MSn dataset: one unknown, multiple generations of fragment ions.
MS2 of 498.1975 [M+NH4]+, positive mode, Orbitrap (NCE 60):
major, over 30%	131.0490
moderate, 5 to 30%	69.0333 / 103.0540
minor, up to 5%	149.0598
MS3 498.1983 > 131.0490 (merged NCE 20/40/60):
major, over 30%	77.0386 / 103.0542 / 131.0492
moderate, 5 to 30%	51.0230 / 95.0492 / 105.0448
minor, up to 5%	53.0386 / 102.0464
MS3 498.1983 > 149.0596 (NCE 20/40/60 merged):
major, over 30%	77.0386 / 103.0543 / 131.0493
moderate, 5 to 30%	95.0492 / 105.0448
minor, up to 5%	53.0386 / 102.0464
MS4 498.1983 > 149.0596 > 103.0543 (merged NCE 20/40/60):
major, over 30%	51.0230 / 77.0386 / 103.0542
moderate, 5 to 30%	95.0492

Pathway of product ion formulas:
C23H32NO11+ -(C14H25NO10)-> C9H7O+
C23H32NO11+ -(C14H23NO9)-> C9H9O2+ -(CH2O2)-> C8H7+
{"formula": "C23H28O11", "class": "Lipids and lipid-like molecules > Fatty Acyls > Fatty acyl glycosides", "smiles": "COC(=O)C1=CC(O)C(O)C(OC2OC(CO)C(O)C(O)C2OC(=O)C=Cc2ccccc2)C1"}
